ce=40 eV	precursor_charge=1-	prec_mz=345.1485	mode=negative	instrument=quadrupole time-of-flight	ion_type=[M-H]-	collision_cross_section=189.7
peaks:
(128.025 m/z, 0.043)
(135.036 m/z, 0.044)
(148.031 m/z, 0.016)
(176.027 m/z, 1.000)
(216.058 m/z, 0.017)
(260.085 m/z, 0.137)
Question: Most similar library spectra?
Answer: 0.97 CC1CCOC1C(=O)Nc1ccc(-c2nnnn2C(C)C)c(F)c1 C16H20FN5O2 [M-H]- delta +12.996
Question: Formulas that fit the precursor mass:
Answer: C16H19FN6O2 (+1.2 ppm), C14H29F2O3PS (+4.2 ppm), C12H25ClF2N4O3 (-7.4 ppm), C13H23FN6O2S (-8.5 ppm), C16H24F2N2O2S (+9.0 ppm); 65 CHNOPSFCl formulas within 10 ppm
Question: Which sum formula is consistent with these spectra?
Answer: C16H19FN6O2
Question: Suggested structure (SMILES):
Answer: CC(C)n1nnnc1-c1ccc(NC(=O)CN2CCCC2=O)cc1F
